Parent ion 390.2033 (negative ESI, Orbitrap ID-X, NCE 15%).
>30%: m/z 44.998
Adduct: [M+HCOO]-
Formula: C19H27N3O3
Smiles: CNC(=O)c1ccc(CNC(=O)N2CCC(C3CCOCC3)C2)cc1
